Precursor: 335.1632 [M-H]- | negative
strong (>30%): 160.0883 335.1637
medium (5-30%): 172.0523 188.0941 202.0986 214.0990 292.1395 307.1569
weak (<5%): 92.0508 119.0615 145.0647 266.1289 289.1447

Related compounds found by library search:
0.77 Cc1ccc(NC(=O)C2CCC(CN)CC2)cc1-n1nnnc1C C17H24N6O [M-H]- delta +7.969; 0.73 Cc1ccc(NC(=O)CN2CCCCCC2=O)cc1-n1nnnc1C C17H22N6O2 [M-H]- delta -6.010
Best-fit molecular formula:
C18H20N6O
Which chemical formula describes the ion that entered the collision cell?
C18H19N6O-
Annotation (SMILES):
c1ccc(CCCC(=O)Nc2ccc(C)c(-n3nnnc3C)c2)nc1
Instrument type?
Bruker timsTOF Pro 2
Which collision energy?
20 eV
Collision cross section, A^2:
186.8
